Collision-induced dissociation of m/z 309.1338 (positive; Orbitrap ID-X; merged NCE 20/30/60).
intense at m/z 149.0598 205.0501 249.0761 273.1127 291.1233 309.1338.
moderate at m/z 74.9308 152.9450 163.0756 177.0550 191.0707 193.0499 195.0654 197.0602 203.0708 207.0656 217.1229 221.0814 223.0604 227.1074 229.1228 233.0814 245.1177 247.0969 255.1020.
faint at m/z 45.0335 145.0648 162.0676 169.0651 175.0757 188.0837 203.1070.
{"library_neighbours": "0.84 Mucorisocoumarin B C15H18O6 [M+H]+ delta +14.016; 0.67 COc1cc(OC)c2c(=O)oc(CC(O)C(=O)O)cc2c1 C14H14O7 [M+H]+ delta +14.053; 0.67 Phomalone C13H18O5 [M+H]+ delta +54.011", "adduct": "[M+H]+", "formula": "C16H20O6", "precursor_ion": "C16H21O6+", "class": "Isocoumarins and derivatives", "smiles": "COc1cc(OC)c2c(=O)oc(CC(O)CC(C)O)cc2c1"}
